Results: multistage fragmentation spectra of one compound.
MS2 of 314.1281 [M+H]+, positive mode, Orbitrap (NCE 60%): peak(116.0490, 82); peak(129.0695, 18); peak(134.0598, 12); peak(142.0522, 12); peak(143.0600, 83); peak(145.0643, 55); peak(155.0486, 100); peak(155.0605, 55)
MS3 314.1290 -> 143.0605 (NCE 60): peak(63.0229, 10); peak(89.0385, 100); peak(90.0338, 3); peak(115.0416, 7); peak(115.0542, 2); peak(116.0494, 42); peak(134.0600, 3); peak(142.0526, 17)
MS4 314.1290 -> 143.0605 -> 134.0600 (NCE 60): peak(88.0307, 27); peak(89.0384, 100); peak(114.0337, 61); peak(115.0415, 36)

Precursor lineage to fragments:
C20H16N3O+ -(C11H9NO)-> C9H7N2+
Formula	C20H15N3O
Smiles	C(=O)(NN=Cc1c[nH]c2ccccc12)c1cccc2ccccc12
Name	N'-(1H-indol-3-ylmethylene)-1-naphthohydrazide
